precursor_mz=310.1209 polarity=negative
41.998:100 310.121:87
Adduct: [M-H]-
Neutral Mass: 311.1270
Formula: C17H17N3O3
Fragments: 41.998 CNO-
Rdbe: 11
Groups: imide, urea, benzene ring, pyridine
Smiles: Cc1ccc(C)c(Oc2ccc(CN3C(=O)CNC3=O)cn2)c1
Instrument: Orbitrap ID-X
Collision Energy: 30% (normalized)
